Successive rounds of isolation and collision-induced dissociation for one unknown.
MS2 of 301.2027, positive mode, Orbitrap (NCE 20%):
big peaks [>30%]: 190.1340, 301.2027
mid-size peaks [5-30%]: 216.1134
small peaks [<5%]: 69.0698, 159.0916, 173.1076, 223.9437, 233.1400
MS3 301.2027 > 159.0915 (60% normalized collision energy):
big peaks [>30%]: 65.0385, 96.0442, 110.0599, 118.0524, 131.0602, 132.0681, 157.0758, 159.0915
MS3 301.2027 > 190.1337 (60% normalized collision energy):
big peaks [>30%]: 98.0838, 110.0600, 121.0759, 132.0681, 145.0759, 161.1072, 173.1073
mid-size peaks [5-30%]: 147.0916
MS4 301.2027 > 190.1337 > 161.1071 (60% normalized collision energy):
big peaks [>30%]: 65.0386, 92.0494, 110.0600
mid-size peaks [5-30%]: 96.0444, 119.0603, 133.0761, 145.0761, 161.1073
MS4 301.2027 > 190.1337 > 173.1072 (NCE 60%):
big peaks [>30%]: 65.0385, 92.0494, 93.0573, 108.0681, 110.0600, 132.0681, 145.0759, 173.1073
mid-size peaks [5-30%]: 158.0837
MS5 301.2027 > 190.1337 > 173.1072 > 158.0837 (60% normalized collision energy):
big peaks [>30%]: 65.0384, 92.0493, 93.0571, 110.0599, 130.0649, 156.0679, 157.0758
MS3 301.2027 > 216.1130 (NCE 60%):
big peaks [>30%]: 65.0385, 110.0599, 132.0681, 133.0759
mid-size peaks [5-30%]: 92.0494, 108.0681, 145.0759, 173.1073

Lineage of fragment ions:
C17H25N4O+ -(C7H14N2O)-> C10H11N2+
C17H25N4O+ -(C6H9NO)-> C11H16N3+ -(CH3N)-> C10H13N2+
C17H25N4O+ -(C6H9NO)-> C11H16N3+ -(H3N)-> C11H13N2+ -(CH3)-> C10H10N2+
C17H25N4O+ -(C5H11N)-> C12H14N3O+
Adduct: [M+H]+
Formula: C17H24N4O
Smiles: c1cnc2c(c1)CN(C(=O)NC(C)C1CC1)CC1CCCN21
